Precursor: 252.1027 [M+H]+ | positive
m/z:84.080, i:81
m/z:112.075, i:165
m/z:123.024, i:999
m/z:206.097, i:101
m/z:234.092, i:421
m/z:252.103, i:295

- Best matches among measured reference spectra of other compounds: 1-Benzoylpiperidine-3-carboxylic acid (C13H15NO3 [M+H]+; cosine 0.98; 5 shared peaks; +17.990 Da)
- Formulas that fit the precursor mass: C10H19Cl2N3 (-0.7 ppm), C13H14FNO3 (-1.4 ppm), C8H14F5NO2 (+3.8 ppm), C6H14FN7OS (-4.1 ppm); 10 CHNOPSFCl formulas within 5 ppm
- Provide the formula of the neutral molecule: C13H14FNO3
- Observed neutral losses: H2O (water) to 234.092, CH2O2 (formic acid (or H2O + CO)) to 206.097
- Can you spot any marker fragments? 84.080 = tetrahydropyridinium (piperidine type)
- Unsaturation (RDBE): 7
- Inferred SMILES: O=C(O)C1CCCN(C(=O)c2ccc(F)cc2)C1
- Name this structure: 1-(4-fluorobenzoyl)piperidine-3-carboxylic Acid
- Instrument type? Orbitrap ID-X
- Energy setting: NCE 20
